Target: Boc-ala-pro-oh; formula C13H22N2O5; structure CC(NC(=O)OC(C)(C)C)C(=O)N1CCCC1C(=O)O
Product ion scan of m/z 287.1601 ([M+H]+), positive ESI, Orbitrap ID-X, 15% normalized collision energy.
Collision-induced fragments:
<masses>231.0975 187.1077 116.0705</masses>
<heights>0.18 1.00 0.11</heights>
